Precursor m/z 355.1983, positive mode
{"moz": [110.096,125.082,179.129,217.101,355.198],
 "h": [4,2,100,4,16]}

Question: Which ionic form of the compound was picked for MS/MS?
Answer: [M+H]+
Question: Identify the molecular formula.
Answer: C17H22N8O
Question: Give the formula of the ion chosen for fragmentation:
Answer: C17H23N8O+
Question: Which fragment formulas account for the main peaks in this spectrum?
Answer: 179.129 C9H15N4+; 110.096 C7H12N+
Question: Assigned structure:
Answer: n1cc(-c2cnc(OC3CCN(CCn4nccn4)CC3)nc2)cn1C
Question: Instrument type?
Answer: Orbitrap ID-X
Question: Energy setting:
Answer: NCE 20%
